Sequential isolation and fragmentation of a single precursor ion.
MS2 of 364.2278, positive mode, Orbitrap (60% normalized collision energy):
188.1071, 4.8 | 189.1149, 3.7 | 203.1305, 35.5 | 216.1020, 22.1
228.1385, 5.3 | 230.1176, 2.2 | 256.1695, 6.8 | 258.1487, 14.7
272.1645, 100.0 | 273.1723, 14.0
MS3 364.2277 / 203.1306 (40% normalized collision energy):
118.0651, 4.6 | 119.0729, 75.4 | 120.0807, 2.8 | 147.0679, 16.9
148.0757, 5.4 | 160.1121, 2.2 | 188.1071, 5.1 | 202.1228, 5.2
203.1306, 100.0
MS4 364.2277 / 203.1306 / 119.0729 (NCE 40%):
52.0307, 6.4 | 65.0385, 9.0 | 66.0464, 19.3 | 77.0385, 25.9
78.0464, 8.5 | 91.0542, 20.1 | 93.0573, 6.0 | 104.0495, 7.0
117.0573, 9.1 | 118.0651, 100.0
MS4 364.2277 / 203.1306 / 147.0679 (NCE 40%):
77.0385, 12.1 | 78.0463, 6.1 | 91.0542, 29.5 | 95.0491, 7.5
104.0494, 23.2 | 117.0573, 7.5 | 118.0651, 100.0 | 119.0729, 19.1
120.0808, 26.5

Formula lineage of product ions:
C24H30NO2+, minus C11H13O gives C13H17NO+, minus C5H8O gives C8H9N+
C24H30NO2+, minus C11H13O gives C13H17NO+, minus C4H8 gives C9H9NO+
- Which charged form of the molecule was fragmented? [M+H]+
- Empirical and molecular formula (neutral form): C24H29NO2
- Molecular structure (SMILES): CC1(C)CC(=O)C2=C(C1)NC1=C(C(=O)CC(C)(C)C1)C2Cc1ccccc1
